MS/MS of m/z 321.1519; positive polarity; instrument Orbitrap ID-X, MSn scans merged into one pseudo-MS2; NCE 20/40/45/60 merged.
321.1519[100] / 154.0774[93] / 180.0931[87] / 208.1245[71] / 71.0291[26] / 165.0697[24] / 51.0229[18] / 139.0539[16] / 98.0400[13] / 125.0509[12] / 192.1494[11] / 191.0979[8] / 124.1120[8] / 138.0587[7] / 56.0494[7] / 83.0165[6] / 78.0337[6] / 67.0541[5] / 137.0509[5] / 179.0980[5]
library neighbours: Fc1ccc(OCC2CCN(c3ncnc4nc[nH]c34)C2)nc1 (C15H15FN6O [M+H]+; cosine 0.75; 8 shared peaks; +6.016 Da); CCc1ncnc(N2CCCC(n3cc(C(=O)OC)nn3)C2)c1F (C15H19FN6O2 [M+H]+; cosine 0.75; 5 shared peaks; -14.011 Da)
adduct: [M+H]+
formula: C16H18F2N4O
groups: pyridine; pyrrolidine; pyrimidine; aryl fluoride
name: 4-ethyl-5-fluoro-6-(3-{[(5-fluoropyridin-2-yl)oxy]methyl}pyrrolidin-1-yl)pyrimidine
smiles: CCc1ncnc(N2CCC(COc3ccc(F)cn3)C2)c1F
